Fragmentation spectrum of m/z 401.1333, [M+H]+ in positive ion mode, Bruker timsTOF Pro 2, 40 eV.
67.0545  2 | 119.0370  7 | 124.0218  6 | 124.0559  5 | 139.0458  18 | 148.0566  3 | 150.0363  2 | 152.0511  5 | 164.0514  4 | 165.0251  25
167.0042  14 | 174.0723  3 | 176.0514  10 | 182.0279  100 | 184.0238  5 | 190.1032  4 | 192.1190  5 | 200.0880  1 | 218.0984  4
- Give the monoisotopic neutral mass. 400.1257
- Formulas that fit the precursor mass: C21H21FN2O3S (+0.8 ppm), C16H28Cl2FN2O2P (+2.7 ppm), C21H16N6O3 (-5.9 ppm), C11H24F4N4O3S2 (+8.6 ppm); 172 CHNOPSFCl formulas within 10 ppm
- Based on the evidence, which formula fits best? C21H21FN2O3S
- Output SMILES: CS(=O)c1ccc(NC(=O)C(=O)N2CC3(CCCC3)c3c(F)cccc32)cc1
